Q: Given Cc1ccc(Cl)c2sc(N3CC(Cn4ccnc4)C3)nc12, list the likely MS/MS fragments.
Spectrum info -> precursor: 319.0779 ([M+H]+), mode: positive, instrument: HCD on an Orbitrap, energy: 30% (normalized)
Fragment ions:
- 30-100%: 121.0759, 109.0759, 302.0513, 319.0777
- 5-30%: 211.0091, 199.0089, 251.0402, 119.0602
- 0-5%: 81.0446, 222.0136, 122.0837, 237.0244, 106.0525
